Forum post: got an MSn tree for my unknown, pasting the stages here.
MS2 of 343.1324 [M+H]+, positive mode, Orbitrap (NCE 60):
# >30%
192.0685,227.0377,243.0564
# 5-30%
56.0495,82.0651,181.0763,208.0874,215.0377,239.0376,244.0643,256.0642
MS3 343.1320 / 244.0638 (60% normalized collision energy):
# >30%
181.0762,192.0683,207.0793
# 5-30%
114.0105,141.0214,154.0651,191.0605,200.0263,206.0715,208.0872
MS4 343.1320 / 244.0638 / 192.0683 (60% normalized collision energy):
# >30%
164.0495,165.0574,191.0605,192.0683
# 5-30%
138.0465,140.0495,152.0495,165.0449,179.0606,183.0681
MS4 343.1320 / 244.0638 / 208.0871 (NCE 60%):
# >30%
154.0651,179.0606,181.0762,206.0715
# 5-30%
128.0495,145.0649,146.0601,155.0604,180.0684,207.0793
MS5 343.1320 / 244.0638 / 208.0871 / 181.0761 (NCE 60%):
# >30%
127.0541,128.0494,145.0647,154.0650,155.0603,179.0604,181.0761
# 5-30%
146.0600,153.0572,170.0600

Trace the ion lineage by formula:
C18H20ClN4O+, minus C5H9NO gives C13H11ClN3+, minus ClH3N gives C13H8N2+
C18H20ClN4O+, minus C5H9NO gives C13H11ClN3+, minus ClH gives C13H10N3+, minus CHN gives C12H9N2+
Q: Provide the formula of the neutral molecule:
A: C18H19ClN4O
Q: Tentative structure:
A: C[N+]1([O-])CCN(C2=Nc3cc(Cl)ccc3Nc3ccccc32)CC1
Q: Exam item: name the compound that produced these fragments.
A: Clozapine N-oxide
